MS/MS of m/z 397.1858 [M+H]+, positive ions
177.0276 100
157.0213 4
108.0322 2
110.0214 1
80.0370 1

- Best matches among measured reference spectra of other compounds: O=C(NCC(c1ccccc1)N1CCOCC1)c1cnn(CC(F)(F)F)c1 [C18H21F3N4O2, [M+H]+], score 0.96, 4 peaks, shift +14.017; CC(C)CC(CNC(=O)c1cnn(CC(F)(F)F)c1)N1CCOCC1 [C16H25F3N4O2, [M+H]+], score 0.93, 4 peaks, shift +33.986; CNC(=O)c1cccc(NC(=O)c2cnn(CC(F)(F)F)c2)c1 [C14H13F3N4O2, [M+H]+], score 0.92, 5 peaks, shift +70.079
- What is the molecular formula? C19H23F3N4O2
- To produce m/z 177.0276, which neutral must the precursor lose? C13H20N2O
- Any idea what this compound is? N-[2-(4-methylphenyl)-2-(morpholin-4-yl)ethyl]-1-(2,2,2-trifluoroethyl)-1H-pyrazole-4-carboxamide
- Structure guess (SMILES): Cc1ccc(C(CNC(=O)c2cnn(CC(F)(F)F)c2)N2CCOCC2)cc1
- Instrument: Bruker timsTOF Pro 2
- CE: 60 eV
- CCS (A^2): 195.7
